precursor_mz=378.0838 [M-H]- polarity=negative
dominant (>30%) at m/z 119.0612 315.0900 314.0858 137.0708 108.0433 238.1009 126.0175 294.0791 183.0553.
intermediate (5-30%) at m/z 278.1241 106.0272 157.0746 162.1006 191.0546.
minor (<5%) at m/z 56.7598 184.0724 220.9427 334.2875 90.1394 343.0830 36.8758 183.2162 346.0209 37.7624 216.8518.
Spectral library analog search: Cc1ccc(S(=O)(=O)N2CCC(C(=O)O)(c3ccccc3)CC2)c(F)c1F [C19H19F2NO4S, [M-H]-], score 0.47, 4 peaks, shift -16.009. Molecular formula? C15H17ClF3N3O3. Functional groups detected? carboxylic acid; amide; pyridine; piperidine; trifluoromethyl; aryl chloride. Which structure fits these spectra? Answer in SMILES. O=C(CC(F)(F)F)NCC1CCCN(c2ncc(C(=O)O)cc2Cl)C1. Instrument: Bruker timsTOF Pro 2. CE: 40 eV. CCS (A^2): 197.2.
